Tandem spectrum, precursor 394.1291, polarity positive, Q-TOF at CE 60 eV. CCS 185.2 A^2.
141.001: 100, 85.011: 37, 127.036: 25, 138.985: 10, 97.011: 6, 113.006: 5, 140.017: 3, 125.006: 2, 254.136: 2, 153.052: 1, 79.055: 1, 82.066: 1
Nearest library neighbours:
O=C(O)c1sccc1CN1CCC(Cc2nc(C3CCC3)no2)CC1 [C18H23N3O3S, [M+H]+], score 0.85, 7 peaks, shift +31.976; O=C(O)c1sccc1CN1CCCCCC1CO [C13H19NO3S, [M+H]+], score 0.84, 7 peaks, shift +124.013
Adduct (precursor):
[M+H]+
What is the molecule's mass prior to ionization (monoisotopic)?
393.1210
Molecular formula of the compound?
C20H21F2NO3S
What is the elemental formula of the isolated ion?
C20H22F2NO3S+
Which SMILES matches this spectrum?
O=C(O)c1sccc1CN1C2CCC1CC(O)(Cc1ccc(F)cc1F)C2
Known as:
3-({3-[(2,4-difluorophenyl)methyl]-3-hydroxy-8-azabicyclo[3.2.1]octan-8-yl}methyl)thiophene-2-carboxylic acid
